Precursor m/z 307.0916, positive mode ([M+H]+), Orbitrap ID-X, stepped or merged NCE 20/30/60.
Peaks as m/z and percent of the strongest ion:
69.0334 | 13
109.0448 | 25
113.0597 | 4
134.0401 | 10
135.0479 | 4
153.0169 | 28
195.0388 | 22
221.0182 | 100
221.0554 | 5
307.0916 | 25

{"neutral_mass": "306.0838", "formula": "C15H15FN2O2S", "smiles": "CC1OCCC1C(=O)Nc1ncc(-c2ccc(F)cc2)s1", "name": "N-[5-(4-fluorophenyl)-1,3-thiazol-2-yl]-2-methyloxolane-3-carboxamide"}
